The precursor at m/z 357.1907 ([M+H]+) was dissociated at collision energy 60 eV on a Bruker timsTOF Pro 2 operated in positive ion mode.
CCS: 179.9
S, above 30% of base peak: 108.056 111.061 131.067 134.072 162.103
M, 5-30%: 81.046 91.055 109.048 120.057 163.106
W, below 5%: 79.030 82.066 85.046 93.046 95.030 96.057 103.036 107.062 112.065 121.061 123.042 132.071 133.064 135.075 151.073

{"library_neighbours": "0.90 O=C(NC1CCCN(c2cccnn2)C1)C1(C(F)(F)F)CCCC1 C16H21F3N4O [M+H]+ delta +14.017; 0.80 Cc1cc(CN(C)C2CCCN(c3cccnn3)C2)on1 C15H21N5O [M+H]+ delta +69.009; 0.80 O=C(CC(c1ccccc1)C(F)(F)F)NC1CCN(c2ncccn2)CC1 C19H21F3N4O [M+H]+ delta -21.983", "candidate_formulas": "C17H23F3N4O (+2.9 ppm), C15H28N6S2 (+4.9 ppm), C16H33FO3S2 (-5.9 ppm), C16H25FN4O4 (-7.2 ppm); 49 CHNOPSFCl formulas within 10 ppm", "formula": "C17H23F3N4O", "fragments": "151.073 C7H10F3+, 133.064 C9H9O+, 131.067 C7H9F2+, 103.036 C5H5F2+", "smiles": "O=C(NCC1CCCN1c1cccnn1)C1CCCCC1C(F)(F)F"}
